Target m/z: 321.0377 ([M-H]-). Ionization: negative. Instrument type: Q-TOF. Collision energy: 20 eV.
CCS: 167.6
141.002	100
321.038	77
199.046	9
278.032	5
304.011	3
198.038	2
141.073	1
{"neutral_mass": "322.0446", "candidate_formulas": "C14H14N2O3S2 (+1.2 ppm), C13H16ClFO4S (+2.5 ppm), C16H13Cl2FN2 (+3.1 ppm), C17H5F3N4 (-5.1 ppm), C12H13F3N2OS2 (+8.8 ppm); 96 CHNOPSFCl formulas within 10 ppm", "formula": "C14H14N2O3S2", "precursor_ion": "C14H13N2O3S2-", "fragments": "278.032 C13H12NO2S2-; 141.002 C6H5O2S-", "neutral_losses": "CHNO (isocyanic acid) to 278.032", "smiles": "NC(=O)CSc1ccccc1NS(=O)(=O)c1ccccc1"}
